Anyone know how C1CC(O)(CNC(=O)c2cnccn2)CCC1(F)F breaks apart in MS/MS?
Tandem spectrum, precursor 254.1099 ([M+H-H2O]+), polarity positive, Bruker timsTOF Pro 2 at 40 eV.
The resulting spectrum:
strong (>30%): 79.029 91.054 107.024 109.045 111.060
medium (5-30%): 85.045 95.029 96.037 124.051 131.066
weak (<5%): 83.030 136.051
